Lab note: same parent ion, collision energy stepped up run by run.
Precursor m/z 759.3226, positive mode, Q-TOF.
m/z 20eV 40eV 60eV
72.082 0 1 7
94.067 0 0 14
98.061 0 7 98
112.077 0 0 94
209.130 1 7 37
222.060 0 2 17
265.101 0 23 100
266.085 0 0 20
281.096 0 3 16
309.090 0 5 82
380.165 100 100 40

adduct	[2M+H]+
formula	C18H25N3O4S
name	N-(3-methanesulfonylphenyl)-1-(pyrrolidine-1-carbonyl)piperidine-4-carboxamide
smiles	C1(C(=O)Nc2cccc(S(C)(=O)=O)c2)CCN(C(=O)N2CCCC2)CC1
